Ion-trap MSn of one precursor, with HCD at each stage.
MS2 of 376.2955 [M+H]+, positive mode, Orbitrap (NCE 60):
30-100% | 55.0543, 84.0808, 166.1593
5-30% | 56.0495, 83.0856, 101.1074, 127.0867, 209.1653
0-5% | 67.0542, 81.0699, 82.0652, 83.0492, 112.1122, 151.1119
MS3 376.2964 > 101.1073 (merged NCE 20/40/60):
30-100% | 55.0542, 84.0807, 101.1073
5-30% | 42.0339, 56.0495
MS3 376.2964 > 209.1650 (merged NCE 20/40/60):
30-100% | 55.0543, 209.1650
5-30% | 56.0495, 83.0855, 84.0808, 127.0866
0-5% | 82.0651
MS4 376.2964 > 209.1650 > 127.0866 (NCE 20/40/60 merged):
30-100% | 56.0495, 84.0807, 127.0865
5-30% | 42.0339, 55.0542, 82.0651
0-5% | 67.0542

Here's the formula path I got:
C22H38N3O2+ -(C17H25NO2)-> C5H13N2+
C22H38N3O2+ -(C10H17NO)-> C12H21N2O+ -(C6H10)-> C6H11N2O+
FORMULA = C22H37N3O2
SMILES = O=C(NC1CCN(C2CCCCC2)CC1)NC1C2CCOC2C12CCCC2
